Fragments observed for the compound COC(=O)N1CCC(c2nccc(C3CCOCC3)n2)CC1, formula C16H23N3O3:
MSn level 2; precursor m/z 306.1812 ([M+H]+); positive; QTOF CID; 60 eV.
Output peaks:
{"mz_array": [171.0925, 185.1085, 157.0773, 183.0926, 159.0932, 169.0774, 145.0771, 173.1079, 156.0690, 147.0928, 197.1084, 199.1242],
 "intensity_array": [100, 87, 80, 51, 47, 45, 45, 35, 28, 28, 28, 27]}
Collision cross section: 168.8
